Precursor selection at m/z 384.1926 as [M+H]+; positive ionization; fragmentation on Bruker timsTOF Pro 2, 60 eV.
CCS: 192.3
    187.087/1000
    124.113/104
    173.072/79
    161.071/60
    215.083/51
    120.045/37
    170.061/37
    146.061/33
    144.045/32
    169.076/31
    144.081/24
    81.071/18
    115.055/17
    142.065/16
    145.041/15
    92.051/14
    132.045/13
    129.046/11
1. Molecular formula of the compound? C21H25N3O4
2. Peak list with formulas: 215.083 C12H11N2O2+, 187.087 C11H11N2O+, 173.072 C10H9N2O+, 161.071 C9H9N2O+, 124.113 C8H14N+
3. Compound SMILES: O=C(O)C1CC2CCCCC2N1C(=O)CCCc1nc2ccccc2c(=O)[nH]1
